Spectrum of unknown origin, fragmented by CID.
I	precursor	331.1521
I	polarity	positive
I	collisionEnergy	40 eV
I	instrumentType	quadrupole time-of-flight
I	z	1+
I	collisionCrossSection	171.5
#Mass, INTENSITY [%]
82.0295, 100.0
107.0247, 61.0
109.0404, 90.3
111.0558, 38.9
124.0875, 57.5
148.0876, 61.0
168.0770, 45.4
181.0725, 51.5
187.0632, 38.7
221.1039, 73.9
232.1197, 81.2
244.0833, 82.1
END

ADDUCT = [M+H]+
NEUTRAL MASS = 330.1440
FORMULA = C15H18N6O3
RDBE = 10
SMILES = Cc1nc(C2CCCN(c3c(C#N)c(=O)n(C)c(=O)n3C)C2)no1
